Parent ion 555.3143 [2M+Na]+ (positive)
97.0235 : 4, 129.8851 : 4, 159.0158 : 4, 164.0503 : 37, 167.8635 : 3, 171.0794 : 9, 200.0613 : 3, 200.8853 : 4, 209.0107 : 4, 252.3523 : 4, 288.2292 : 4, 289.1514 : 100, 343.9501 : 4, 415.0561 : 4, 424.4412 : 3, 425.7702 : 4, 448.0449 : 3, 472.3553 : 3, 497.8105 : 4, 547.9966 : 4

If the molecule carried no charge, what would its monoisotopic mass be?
266.1630
What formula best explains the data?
C14H22N2O3
For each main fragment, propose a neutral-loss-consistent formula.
159.0158 C6H4N2NaO2+
Structure, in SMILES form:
CCCC1(COC)CCCN1C(=O)c1cc(C)no1
Instrument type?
Bruker timsTOF Pro 2
Energy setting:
60 eV
CCS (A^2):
236.9
